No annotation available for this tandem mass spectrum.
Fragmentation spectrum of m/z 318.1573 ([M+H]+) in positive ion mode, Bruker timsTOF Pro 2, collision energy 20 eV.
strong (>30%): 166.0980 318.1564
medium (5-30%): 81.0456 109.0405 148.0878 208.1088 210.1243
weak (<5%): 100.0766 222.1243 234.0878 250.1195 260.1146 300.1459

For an [M+H]+ ion, the uncharged species has mass 318.1573 - 1.0073 = 317.1500 Da.
A 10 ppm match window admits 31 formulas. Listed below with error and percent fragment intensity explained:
C13H24N3O4P -1.3 ppm, 97%
C15H19N5O3 +3.9 ppm, 100%
C10H20ClN9O +6.6 ppm, 100%
C9H20N9O2P +7.1 ppm, 100%
Coverage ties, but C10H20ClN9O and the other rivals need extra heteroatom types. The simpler C15H19N5O3 is right (+3.9 ppm; RDBE 9).
Main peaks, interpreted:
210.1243 C10H16N3O2+, loss of C5H4N2O
208.1088 C10H14N3O2+, loss of C5H6N2O
166.0980 C8H12N3O+, loss of C7H8N2O2
148.0878 C8H10N3+, loss of C7H10N2O3
81.0456 C4H5N2+, loss of C11H15N3O3
Product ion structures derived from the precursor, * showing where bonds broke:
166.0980 *C(C)CN(*)C(=O)Cn1cccn1
81.0456 *Cn1cccn1
Match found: C15H19N5O3 / CC1CN(C(=O)Cn2cccn2)CC(c2nc(C3CC3)no2)O1
